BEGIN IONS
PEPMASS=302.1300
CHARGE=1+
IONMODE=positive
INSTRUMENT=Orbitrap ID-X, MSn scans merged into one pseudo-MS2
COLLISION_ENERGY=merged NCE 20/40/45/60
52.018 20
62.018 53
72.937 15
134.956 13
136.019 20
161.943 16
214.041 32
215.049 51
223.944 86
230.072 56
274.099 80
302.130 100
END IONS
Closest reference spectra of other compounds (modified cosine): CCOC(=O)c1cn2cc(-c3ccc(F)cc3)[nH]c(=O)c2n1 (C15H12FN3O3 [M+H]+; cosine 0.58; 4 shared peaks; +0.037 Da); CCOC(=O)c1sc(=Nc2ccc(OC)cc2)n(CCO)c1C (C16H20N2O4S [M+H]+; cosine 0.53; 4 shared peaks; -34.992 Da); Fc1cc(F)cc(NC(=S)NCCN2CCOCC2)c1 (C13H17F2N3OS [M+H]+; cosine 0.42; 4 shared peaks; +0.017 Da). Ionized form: [M+H]+. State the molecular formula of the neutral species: C16H16FN3O2. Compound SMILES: CCn1cc(C#N)c(=O)c2cc(F)c(N3CCOCC3)cc21.
